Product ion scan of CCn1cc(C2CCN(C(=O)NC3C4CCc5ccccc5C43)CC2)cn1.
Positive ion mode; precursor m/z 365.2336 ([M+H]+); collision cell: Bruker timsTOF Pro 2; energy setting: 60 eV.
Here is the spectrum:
intense (> 30 %) at m/z 109.076 [C6H9N2+]; 128.062 [C10H8+].
moderate (5–30 %) at m/z 80.050 [C5H6N+]; 81.045 [C4H5N2+]; 93.045 [C5H5N2+]; 94.065 [C6H8N+]; 107.061 [C6H7N2+]; 108.081 [C7H10N+]; 115.055 [C9H7+]; 121.076 [C7H9N2+]; 123.092 [C7H11N2+]; 127.054 [C10H7+]; 133.077 [C8H9N2+]; 135.092 [C8H11N2+]; 136.090; 143.086 [C11H11+]; 147.092 [C9H11N2+]; 149.108 [C9H13N2+]; 163.123 [C10H15N2+]; 178.098 [C9H12N3O+].
